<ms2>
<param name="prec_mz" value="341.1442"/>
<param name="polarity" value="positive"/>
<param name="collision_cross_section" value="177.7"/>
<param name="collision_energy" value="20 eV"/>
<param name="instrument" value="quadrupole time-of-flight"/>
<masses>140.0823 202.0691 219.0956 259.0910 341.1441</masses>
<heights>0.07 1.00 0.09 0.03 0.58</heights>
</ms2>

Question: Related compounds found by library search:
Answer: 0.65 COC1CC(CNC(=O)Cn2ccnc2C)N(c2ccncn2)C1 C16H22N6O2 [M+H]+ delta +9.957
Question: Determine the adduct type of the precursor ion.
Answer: [M+H]+
Question: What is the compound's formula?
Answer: C18H20N4OS
Question: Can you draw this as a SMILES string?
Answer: Cc1ccn(CC(=O)NCCc2nc(-c3ccccc3)c(C)s2)n1
